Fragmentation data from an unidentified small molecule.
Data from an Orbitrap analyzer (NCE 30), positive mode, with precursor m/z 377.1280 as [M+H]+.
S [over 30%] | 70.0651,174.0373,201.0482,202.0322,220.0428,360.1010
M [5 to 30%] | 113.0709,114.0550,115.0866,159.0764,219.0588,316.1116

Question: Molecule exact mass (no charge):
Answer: 376.1205
Question: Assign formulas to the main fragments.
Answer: 360.1010 C17H18N3O4S+; 202.0322 C11H8NOS+; 201.0482 C11H9N2S+; 174.0373 C10H8NS+; 115.0866 C5H11N2O+; 114.0550 C5H8NO2+; 113.0709 C5H9N2O+; 70.0651 C4H8N+
Question: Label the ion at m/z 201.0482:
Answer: C11H9N2S+
Question: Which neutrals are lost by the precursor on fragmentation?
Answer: H3N (ammonia) to 360.1010
Question: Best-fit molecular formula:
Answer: C17H20N4O4S
Question: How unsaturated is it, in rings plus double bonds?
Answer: 10
Question: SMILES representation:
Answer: NC(=O)NCCCC(NC(=O)Cc1csc(-c2ccccc2)n1)C(=O)O
